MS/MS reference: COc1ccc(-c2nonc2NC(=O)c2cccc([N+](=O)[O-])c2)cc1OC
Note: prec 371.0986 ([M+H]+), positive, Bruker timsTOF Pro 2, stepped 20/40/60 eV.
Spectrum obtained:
341.101 999
326.078 205
250.074 64
204.077 86 C10H10N3O2+
193.074 60
191.082 99
175.063 63 C8H7N4O+
165.055 379
163.063 478
151.031 98
150.019 446 C7H4NO3+
149.037 71
148.040 138
123.044 87 C7H7O2+
120.045 74 C7H6NO+
104.026 259
95.049 64 C6H7O+
92.050 93 C6H6N+
77.038 76 C6H5+
76.031 108 C6H4+
